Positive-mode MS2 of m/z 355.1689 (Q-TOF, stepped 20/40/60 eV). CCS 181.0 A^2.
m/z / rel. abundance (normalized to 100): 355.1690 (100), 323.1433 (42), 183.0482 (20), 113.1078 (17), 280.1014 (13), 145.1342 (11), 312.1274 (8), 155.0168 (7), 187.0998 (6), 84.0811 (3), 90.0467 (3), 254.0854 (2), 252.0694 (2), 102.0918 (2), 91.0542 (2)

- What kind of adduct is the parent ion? [M+H]+
- From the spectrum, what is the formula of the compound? C17H26N2O4S
- Report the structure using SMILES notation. O(C)CCN1CCN(C(=O)Cc2cccc(S(=O)(=O)CC)c2)CC1
